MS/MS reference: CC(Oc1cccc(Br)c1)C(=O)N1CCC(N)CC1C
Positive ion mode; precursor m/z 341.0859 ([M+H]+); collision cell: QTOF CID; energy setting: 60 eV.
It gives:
> 30 %: m/z 91.0546; 120.0576; 154.9487
5–30 %: m/z 75.0229; 76.0310; 84.0802; 97.0873; 98.0955; 119.0494
≤ 5 %: m/z 79.0548; 82.0681; 96.0815; 124.1111
CCS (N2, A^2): 167.5
